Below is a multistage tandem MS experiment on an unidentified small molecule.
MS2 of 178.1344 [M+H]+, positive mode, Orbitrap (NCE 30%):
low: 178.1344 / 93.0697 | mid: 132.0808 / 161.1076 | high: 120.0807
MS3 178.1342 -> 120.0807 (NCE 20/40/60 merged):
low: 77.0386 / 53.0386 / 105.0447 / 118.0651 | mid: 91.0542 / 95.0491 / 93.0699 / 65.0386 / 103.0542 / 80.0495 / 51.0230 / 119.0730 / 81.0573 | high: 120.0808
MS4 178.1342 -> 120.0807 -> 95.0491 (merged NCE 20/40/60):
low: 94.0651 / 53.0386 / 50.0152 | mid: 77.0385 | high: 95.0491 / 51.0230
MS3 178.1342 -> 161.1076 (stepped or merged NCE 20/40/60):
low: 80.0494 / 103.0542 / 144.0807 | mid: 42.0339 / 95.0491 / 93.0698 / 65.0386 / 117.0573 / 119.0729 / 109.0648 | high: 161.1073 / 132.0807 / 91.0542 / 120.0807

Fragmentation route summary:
C10H16N3+ -(C2H6N2)-> C8H10N+
C10H16N3+ -(H3N)-> C10H13N2+
Question: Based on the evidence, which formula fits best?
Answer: C10H15N3
Question: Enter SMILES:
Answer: CC(N)=NCc1cccc(CN)c1
